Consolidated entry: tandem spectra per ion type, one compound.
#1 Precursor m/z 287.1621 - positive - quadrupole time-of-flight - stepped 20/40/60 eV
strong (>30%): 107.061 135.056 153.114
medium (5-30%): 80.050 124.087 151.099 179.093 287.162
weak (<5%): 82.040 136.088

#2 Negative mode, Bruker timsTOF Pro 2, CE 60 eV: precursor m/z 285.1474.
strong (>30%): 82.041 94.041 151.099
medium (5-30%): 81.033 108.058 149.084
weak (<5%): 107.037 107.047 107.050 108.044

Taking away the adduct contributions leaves 286.1548 from 287.1621 as [M+H]+; 286.1547 from 285.1474 as [M-H]-.
Question: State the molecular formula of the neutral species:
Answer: C14H18N6O
Question: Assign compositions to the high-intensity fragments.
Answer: from the [M-H]- precursor, 151.099 C7H11N4-; 149.084 C7H9N4-; 94.041 C4H4N3-; 82.041 C3H4N3-; 81.033 C5H5O-
Question: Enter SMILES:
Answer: c1(C2CC2)n[nH]cc1C(=O)N1CCCC(c2nnc[nH]2)C1
